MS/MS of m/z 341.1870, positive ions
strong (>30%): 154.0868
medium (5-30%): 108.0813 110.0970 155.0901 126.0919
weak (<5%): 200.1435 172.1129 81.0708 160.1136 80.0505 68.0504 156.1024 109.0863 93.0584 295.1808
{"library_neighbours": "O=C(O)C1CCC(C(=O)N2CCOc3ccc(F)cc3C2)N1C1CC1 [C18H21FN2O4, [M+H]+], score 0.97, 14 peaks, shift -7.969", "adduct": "[M+H]+", "formula": "C20H24N2O3", "groups": "carboxylic acid, amide, tertiary amine, benzene ring, pyrrolidine", "smiles": "O=C(O)C1CCC(C(=O)N2CC3(CCC3)c3ccccc32)N1C1CC1", "name": "1-cyclopropyl-5-({1',2'-dihydrospiro[cyclobutane-1,3'-indol]-1'-yl}carbonyl)pyrrolidine-2-carboxylic acid", "instrument": "Bruker timsTOF Pro 2", "collision_energy": "40 eV"}
